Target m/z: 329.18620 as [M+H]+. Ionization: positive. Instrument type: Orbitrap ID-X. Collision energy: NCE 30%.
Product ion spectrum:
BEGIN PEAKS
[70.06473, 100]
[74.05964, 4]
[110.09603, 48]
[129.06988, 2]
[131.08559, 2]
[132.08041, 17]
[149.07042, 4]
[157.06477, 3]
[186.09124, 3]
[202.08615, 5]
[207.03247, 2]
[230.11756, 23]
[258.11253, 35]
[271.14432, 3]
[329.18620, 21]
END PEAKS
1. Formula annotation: C19H24N2O3
2. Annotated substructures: imide; alcohol; tertiary amine; benzene ring
3. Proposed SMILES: c1cccc2c1C1(CC2)CC(=O)N(CC(O)CN(C)C2CC2)C1=O
